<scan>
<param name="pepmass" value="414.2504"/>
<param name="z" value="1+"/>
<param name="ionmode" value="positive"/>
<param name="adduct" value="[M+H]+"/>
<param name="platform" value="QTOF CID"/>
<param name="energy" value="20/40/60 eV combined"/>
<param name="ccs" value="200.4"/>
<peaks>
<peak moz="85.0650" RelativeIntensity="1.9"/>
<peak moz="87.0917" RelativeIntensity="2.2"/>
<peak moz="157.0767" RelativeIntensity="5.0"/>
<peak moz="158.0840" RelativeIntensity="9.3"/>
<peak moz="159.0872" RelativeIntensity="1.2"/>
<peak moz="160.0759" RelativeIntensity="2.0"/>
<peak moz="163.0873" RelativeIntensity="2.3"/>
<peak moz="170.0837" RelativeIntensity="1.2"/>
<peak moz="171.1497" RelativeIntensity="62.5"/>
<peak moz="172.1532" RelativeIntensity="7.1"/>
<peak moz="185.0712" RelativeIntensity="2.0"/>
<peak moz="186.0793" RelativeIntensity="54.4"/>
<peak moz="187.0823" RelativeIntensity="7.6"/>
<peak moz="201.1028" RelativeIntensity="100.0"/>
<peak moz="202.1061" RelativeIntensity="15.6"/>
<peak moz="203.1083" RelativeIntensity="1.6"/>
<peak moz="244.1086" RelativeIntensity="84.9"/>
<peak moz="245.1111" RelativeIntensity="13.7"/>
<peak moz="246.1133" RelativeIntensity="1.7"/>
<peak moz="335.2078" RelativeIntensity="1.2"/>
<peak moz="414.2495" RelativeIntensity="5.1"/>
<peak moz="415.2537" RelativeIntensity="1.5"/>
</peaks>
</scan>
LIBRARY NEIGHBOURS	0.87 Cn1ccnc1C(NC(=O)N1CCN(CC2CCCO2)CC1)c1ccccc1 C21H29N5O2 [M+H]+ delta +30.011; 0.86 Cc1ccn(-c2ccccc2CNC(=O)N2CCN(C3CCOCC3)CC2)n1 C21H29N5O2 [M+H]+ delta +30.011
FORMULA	C22H31N5O3
PRECURSOR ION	C22H32N5O3+
SMILES	COc1cccc(C(NC(=O)N2CCN(CC3CCCO3)CC2)c2nccn2C)c1
NAME	N-[(3-methoxyphenyl)(1-methyl-1H-imidazol-2-yl)methyl]-4-[(oxolan-2-yl)methyl]piperazine-1-carboxamide
